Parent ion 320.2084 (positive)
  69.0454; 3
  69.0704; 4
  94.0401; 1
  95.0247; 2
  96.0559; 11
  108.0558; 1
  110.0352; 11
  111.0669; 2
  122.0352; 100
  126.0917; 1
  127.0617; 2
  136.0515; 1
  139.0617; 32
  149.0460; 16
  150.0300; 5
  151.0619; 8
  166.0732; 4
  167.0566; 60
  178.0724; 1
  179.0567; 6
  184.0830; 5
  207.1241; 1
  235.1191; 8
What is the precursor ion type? [M+H]+. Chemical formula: C16H25N5O2. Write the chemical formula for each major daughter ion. 167.0566 C6H7N4O2+, 139.0617 C5H7N4O+, 122.0352 C5H4N3O+. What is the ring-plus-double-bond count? 7. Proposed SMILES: C(C=C(C)C)NC(=O)Nc1cnn(CC(=O)NC2CCCC2)c1. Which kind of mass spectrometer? Bruker timsTOF Pro 2. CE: 40 eV. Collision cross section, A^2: 193.2.
